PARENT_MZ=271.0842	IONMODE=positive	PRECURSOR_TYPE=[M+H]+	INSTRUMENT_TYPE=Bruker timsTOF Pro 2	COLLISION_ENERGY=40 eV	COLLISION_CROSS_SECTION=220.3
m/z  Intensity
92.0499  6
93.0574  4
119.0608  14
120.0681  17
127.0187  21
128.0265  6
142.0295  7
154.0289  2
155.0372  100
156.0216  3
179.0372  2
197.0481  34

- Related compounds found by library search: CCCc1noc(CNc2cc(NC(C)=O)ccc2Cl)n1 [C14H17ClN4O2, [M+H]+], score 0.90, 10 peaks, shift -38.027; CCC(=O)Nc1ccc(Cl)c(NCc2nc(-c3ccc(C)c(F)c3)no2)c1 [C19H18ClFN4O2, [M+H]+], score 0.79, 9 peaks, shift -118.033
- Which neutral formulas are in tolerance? C12H15ClN2O3 (-0.7 ppm), C10H11FN4O4 (+1.8 ppm), C8H16F2N4S2 (-5.6 ppm); 30 CHNOPSFCl formulas within 10 ppm
- What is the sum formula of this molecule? C12H15ClN2O3
- Which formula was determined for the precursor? C12H16ClN2O3+
- What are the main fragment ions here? 197.0481 C9H10ClN2O+, 155.0372 C7H8ClN2+, 142.0295 C9H4NO+, 128.0265 C6H7ClN+, 120.0681 C7H8N2+, 119.0608 C7H7N2+, 92.0499 C6H6N+
- Assign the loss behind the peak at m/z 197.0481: C3H6O2
- What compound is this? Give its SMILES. CCOC(=O)CNc1cc(NC(C)=O)ccc1Cl
